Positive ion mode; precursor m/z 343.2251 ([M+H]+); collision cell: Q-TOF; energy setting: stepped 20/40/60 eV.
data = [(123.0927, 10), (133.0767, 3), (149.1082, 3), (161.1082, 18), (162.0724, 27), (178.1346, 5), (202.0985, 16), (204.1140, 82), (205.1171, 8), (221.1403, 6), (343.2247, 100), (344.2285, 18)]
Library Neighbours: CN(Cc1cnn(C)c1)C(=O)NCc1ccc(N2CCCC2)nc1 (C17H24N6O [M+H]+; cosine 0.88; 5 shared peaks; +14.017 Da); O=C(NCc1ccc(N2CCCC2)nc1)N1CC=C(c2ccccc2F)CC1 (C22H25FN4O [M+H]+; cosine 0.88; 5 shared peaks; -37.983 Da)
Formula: C18H26N6O
Precursor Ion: C18H27N6O+
Fragments: 204.1140 C11H14N3O+, 202.0985 C11H12N3O+, 161.1082 C10H13N2+
Smiles: Cc1c(C(C)NC(=O)NCc2ccc(N3CCCC3)nc2)cnn1C
